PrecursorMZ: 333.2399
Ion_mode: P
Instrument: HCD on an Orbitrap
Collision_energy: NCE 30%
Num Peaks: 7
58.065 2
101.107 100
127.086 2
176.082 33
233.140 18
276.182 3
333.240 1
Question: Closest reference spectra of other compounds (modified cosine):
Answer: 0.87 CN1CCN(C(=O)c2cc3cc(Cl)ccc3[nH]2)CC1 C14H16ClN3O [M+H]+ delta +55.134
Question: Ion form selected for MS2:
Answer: [M+H]+
Question: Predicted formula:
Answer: C17H28N6O
Question: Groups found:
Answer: tertiary amine; urea; pyridine; piperazine
Question: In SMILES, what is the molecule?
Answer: CN1CCN(C(=O)NCc2ccnc(N3CCN(C)CC3)c2)CC1
